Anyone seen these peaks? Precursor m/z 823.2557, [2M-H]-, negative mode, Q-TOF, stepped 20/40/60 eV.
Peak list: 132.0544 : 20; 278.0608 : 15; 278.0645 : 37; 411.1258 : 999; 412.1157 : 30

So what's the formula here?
C19H20N6O3S
Present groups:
amide; sulfonamide; benzene ring; imidazole
Write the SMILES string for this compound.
CCn1c(CCC(=O)Nc2nc3ccccc3[nH]2)nc2cc(S(N)(=O)=O)ccc21
